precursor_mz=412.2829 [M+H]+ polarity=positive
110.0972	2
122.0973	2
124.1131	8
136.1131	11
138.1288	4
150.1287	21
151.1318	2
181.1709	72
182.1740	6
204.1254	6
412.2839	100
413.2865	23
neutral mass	411.2747
candidate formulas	C22H33N7O (+2.3 ppm), C16H35F2N7O3 (-3.2 ppm), C18H39ClFN5O2 (-4.9 ppm), C20H43Cl2N3O (-6.6 ppm), C14H34FN9O4 (+9.3 ppm); 38 CHNOPSFCl formulas within 10 ppm
formula	C22H33N7O
fragments	204.1254 C10H14N5+; 181.1709 C11H21N2+; 150.1287 C10H16N+; 138.1288 C9H16N+; 136.1131 C9H14N+; 124.1131 C8H14N+
smiles	Cc1cc(C)nc(-n2nc(C)cc2NC(=O)CN2CCCC3(CCN(C)CC3)C2)n1
instrument	Bruker timsTOF Pro 2
collision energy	20/40/60 eV combined
ccs	199.3
